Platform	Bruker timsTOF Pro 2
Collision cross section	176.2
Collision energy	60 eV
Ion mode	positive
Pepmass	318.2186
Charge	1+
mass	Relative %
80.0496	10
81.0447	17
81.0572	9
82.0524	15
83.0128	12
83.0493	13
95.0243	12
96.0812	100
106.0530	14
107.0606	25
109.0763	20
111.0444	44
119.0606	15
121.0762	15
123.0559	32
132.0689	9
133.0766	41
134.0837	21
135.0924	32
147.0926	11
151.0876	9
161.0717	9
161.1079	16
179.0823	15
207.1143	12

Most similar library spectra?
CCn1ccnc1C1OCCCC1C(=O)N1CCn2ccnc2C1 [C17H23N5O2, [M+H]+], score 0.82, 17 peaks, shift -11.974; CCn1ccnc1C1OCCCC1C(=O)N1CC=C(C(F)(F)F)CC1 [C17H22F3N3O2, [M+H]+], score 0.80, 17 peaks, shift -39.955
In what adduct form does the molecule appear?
[M+H]+
Possible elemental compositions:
C11H27N9S (+1.0 ppm), C18H27N3O2 (+3.1 ppm), C8H25F2N9O2 (+4.4 ppm), C13H28ClN7 (+5.8 ppm), C15H28F5N (-9.0 ppm); 13 CHNOPSFCl formulas within 10 ppm
What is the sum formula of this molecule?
C18H27N3O2
Structural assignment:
n1(CC)ccnc1C1OCCCC1C(=O)N1CCC(C)=C(C)C1
